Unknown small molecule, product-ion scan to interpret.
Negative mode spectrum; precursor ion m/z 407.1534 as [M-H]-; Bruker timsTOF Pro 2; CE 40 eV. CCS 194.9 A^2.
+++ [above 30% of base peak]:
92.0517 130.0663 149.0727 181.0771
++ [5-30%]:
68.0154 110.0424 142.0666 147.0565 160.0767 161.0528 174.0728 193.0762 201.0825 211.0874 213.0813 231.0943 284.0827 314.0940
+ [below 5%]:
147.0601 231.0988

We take [M-H]-, so the intact neutral weighs 407.1534 + 1.0073 = 408.1607 Da.
Tolerance 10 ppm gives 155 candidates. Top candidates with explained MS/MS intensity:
C15H21FN10OS +0.5 ppm, 100%
C19H22F2N4O4 -0.6 ppm, 94%
C20H26FN2O4P -1.8 ppm, 99%
C22H21FN4O3 +2.2 ppm, 100%
C21H26ClFN2O3 -2.3 ppm, 99%
Equal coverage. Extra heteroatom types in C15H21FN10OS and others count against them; C22H21FN4O3 stands (+2.2 ppm, RDBE 14).
Formulas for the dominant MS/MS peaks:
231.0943 C13H12FN2O-, loss of C9H8N2O2
211.0874 C13H11N2O-, loss of C9H9FN2O2
201.0825 C12H10FN2-, loss of C10H10N2O3
193.0762 C13H9N2-, loss of C9H11FN2O3
181.0771 C12H9N2-, loss of C10H11FN2O3
161.0528 C9H6FN2-, loss of C13H14N2O3
147.0565 C8H7N2O-, loss of C14H13FN2O2
Structural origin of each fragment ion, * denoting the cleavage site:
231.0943 *C1CCOC1c1cnn(-c2ccccc2F)c1
211.0874 *c1ccccc1-n1cc(C2OCCC2*)cn1
161.0528 *c1cnn(-c2ccccc2F)c1
147.0565 *NCC(=O)Nc1ccccc1
Matched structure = 2-{[(2S,3S)-2-[1-(2-fluorophenyl)-1H-pyrazol-4-yl]oxolan-3-yl]formamido}-N-phenylacetamide, C22H21FN4O3, O=C(CNC(=O)C1CCOC1c1cnn(-c2ccccc2F)c1)Nc1ccccc1
